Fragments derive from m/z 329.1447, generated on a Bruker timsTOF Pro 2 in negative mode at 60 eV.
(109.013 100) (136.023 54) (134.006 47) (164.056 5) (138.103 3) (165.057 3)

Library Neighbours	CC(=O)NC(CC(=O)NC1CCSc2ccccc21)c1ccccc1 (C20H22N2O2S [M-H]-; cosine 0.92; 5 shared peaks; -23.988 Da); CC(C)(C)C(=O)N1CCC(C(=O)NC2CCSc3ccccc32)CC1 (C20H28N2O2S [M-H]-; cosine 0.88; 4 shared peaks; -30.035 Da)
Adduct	[M-H]-
Formula	C17H22N4OS
Fragments	136.023 C7H6NS-, 134.006 C7H4NS-, 109.013 C6H5S-
Name	1-(3,4-dihydro-2H-1-benzothiopyran-4-yl)-3-[3-(5-methyl-1H-pyrazol-4-yl)propyl]urea
Smiles	Cc1[nH]ncc1CCCNC(=O)NC1CCSc2ccccc21
